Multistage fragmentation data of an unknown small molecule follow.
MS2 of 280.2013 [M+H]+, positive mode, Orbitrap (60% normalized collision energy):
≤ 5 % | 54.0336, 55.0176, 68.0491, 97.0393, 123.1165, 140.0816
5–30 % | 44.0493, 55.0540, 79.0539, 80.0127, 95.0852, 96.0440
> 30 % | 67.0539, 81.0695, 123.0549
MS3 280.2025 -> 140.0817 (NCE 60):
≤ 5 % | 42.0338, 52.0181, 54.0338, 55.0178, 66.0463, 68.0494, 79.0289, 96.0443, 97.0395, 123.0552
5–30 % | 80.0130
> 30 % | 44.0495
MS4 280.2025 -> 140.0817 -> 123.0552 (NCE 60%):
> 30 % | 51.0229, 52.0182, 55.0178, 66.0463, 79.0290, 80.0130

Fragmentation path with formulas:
C15H26N3O2+ -(C9H16O)-> C6H10N3O+ -(H3N)-> C6H7N2O+
{"formula": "C15H25N3O2", "smiles": "CC(NC(CCO)C1CCCCC1)c1ccc(=O)[nH]n1"}
